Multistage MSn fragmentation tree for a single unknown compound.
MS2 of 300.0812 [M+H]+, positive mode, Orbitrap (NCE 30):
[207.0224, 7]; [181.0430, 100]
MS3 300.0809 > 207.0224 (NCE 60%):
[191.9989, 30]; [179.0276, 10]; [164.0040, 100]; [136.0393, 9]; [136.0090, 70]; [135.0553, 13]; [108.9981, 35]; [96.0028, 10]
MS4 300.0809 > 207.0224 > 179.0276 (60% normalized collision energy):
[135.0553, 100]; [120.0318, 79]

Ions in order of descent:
C15H14N3O2S+ -(C6H7N)-> C9H7N2O2S+ -(CO)-> C8H7N2OS+
FORMULA: C15H13N3O2S
CLASS: Benzene and substituted derivatives / N-phenylureas
NAME: Frentizole
SMILES: COc1ccc2nc(NC(=O)Nc3ccccc3)sc2c1
